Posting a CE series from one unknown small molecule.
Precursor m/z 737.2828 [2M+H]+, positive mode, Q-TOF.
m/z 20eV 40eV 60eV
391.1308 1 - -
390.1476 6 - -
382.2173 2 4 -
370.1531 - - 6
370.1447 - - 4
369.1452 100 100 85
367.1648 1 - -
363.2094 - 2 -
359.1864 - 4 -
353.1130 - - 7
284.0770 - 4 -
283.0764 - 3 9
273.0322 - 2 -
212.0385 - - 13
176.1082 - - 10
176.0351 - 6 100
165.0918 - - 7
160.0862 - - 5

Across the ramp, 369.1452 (C20H21N2O5+) is the base peak at the low end and 176.0351 (C9H6NO3+) at the high end.
Q: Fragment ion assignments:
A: 369.1452 C20H21N2O5+; 176.1082 C11H14NO+; 176.0351 C9H6NO3+
Q: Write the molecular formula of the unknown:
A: C20H20N2O5
Q: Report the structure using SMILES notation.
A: COc1cc2c(cc1OC)CN(C(=O)c1cccc3c1oc(=O)n3C)CC2
